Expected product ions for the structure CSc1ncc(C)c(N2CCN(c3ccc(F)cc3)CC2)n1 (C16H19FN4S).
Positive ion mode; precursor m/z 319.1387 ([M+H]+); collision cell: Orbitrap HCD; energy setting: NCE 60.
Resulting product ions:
BEGIN PEAKS
    182.074 <100>
    138.071 <41>
    136.087 <29>
    166.043 <23>
    139.032 <20>
    136.055 <19>
    141.048 <14>
    155.063 <13>
    208.090 <12>
    134.071 <11>
    122.040 <11>
    109.076 <9>
    91.054 <8>
    107.060 <7>
    167.051 <6>
END PEAKS
